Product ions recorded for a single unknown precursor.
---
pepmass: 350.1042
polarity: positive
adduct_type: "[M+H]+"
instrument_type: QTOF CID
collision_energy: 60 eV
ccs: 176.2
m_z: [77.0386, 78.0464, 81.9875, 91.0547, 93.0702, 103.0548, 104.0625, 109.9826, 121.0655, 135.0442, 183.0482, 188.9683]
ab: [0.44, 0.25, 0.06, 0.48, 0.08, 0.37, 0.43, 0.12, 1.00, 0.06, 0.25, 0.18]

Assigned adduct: [M+H]+. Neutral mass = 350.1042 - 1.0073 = 349.0969 Da.
Of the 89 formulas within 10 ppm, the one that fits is C15H18F3NO3S (+2.8 ppm, RDBE 6).
Assign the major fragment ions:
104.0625 C8H8+, loss of C7H11F3NO3S
103.0548 C8H7+, loss of C7H12F3NO3S
77.0386 C6H5+, loss of C9H14F3NO3S; phenyl
Give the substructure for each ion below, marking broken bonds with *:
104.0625 *c1cc(*)c(C)c(C)c1
103.0548 *c1cc(*)c(C)c(C)c1
Conclusion: N-cyclopropyl-5-methanesulfonyl-2,3-dimethyl-N-(2,2,2-trifluoroethyl)benzamide, C15H18F3NO3S, Cc1cc(S(C)(=O)=O)cc(C(=O)N(CC(F)(F)F)C2CC2)c1C.
